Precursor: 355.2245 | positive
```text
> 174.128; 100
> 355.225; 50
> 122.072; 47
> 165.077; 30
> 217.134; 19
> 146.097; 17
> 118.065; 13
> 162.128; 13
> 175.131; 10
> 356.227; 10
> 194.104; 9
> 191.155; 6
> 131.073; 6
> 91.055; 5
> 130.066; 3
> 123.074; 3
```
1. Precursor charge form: [M+H]+
2. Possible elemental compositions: C21H29F3O (+0.5 ppm), C19H26N6O (+1.2 ppm), C15H34N2O5S (-4.6 ppm), C19H31FN2OS (+8.8 ppm), C20H31FO4 (-9.6 ppm); 36 CHNOPSFCl formulas within 10 ppm
3. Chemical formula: C19H26N6O
4. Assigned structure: C1CCCN(c2ccccc2CNC(=O)NC2CCCn3ncnc32)C1
5. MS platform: Bruker timsTOF Pro 2
6. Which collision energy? stepped 20/40/60 eV
7. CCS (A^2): 186.5
